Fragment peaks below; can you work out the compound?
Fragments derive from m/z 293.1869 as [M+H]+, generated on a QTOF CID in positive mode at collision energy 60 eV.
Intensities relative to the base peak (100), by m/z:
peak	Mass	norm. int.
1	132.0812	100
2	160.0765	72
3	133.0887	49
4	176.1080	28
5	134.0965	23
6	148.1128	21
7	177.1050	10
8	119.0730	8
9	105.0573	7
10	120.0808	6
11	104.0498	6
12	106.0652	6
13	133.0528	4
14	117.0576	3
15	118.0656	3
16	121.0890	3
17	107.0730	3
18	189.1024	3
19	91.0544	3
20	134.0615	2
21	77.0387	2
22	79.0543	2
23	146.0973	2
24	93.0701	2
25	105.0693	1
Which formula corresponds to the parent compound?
C16H24N2O3
Structure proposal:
CCc1nc(C(C)C)ccc1C(=O)NCC1(O)CCOC1
